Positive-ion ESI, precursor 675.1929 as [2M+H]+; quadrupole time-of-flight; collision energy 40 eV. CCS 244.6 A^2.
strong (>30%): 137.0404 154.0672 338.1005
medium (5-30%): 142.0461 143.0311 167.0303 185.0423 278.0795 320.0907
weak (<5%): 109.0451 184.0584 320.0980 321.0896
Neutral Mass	337.0926
Formula	C17H14F3NO3
Diagnostic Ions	109.0451 = fluorobenzyl
Rdbe	10
Smiles	Cc1c(F)cccc1C(=O)NC(CC(=O)O)c1ccc(F)cc1F
